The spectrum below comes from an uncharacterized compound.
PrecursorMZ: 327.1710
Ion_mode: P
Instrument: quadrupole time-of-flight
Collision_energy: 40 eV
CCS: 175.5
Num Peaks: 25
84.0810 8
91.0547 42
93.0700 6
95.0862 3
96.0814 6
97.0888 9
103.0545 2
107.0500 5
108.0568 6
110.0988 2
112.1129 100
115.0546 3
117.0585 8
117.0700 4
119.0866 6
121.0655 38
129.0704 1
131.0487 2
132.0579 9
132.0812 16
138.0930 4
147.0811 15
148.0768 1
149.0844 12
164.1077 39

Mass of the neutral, [M+H]+ basis: 327.1710 - 1.0073 = 326.1637 Da
Accurate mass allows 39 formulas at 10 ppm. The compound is C19H22N2O3 (+2.1 ppm, 10 rings plus double bonds).
Annotated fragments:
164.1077 C10H14NO+, loss of C9H9NO2
149.0844 C9H11NO+, loss of C10H12NO2
147.0811 C10H11O+, loss of C9H12N2O2
132.0812 C9H10N+, loss of C10H13NO3
132.0579 C9H8O+, loss of C10H15N2O2
121.0655 C8H9O+, loss of C11H14N2O2
117.0585 C8H7N+, loss of C11H16NO3
108.0568 C7H8O+, loss of C12H15N2O2
91.0547 C7H7+, loss of C12H16N2O3; benzyl/tropylium
These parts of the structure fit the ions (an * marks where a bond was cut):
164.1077 *NC1CC1c1ccccc1OC
147.0811 *C1CC1c1ccccc1OC
132.0812 *NC1CC1c1ccccc1*
132.0579 *Oc1ccccc1C1CC1*
The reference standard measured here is 1-[2-(3-hydroxyphenyl)ethyl]-3-[2-(2-methoxyphenyl)cyclopropyl]urea, C19H22N2O3, COc1ccccc1C1CC1NC(=O)NCCc1cccc(O)c1.
